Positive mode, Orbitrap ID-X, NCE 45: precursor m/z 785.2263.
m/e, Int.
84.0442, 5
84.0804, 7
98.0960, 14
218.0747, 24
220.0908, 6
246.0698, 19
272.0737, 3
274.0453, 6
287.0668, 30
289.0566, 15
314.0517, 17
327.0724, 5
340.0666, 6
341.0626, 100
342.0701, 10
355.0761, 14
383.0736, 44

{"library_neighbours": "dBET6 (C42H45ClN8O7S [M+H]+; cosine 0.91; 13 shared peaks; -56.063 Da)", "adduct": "[M+H]+", "formula": "C38H37ClN8O7S", "rdbe": "24", "smiles": "Cc1sc2c(c1C)C(c1ccc(Cl)cc1)=NC(CC(=O)NCCCCNC(=O)COc1cccc3c1C(=O)N(C1CCC(=O)NC1=O)C3=O)c1nnc(C)n1-2", "name": "dBET1"}
